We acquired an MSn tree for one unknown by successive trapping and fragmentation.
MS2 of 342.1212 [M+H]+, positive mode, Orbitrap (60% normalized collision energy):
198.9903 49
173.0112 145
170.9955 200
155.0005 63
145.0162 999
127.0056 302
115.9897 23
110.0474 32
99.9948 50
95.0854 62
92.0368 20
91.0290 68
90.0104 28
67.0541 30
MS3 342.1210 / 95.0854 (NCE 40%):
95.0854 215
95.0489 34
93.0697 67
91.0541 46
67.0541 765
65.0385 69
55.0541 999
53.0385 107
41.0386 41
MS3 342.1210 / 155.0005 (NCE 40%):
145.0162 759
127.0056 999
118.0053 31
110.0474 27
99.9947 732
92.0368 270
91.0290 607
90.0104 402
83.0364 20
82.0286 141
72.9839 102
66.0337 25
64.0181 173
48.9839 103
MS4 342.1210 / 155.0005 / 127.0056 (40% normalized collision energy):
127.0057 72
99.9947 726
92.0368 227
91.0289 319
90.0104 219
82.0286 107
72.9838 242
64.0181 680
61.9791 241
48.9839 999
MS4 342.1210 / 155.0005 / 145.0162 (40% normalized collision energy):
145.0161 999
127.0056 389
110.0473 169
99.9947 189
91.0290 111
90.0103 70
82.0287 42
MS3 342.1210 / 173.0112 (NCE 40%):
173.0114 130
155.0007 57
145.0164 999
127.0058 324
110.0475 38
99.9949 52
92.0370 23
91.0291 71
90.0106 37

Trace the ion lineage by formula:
C15H21ClN3O4+, minus C8H10ClN3O4 gives C7H11+
C15H21ClN3O4+, minus C9H17NO3 gives C6H4ClN2O+, minus CO gives C5H4ClN2+
C15H21ClN3O4+, minus C9H15NO2 gives C6H6ClN2O2+
Question: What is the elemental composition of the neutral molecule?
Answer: C15H20ClN3O4
Question: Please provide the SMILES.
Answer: COC(=O)c1ncc(NC(=O)NCC2CCCC(C)O2)cc1Cl
